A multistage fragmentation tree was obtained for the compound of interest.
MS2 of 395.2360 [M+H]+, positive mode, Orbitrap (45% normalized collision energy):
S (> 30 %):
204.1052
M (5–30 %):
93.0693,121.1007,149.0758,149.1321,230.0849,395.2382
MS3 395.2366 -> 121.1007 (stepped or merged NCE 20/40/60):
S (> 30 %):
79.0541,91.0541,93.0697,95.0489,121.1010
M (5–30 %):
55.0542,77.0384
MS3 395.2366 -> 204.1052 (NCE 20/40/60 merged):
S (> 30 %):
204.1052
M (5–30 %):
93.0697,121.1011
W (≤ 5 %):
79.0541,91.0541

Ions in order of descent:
C21H35N2O3S+ -(C12H22N2O3S)-> C9H13+
C21H35N2O3S+ -(C12H17NO)-> C9H18NO2S+
FORMULA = C21H34N2O3S
SMILES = O=C(NCC12CC3CC(CC(C3)C1)C2)N1CCC2(CC1)CCS(=O)(=O)CC2
